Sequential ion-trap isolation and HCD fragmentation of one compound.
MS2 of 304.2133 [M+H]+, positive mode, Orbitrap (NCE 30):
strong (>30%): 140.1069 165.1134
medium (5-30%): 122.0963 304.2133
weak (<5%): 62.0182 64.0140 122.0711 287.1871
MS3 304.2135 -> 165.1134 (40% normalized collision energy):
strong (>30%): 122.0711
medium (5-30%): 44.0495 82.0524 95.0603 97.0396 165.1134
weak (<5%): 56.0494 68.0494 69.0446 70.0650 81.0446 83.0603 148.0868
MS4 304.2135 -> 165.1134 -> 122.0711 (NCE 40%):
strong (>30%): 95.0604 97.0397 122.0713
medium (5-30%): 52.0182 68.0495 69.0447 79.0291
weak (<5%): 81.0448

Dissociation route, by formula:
C16H26N5O+ -(C8H13NO)-> C8H13N4+ -(C2H5N)-> C6H8N3+
Q: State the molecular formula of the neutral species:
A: C16H25N5O
Q: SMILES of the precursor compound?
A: O=C(CCC1CCNCC1)N1CCN(c2cnccn2)CC1
